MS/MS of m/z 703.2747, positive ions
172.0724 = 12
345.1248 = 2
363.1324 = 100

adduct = [2M+Na]+
neutral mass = 340.1423
formula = C19H20N2O4
smiles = O=C(NCCc1ccc2c(c1)OCO2)NC1c2ccccc2CC1O
instrument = Bruker timsTOF Pro 2
collision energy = 60 eV
ccs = 252.6
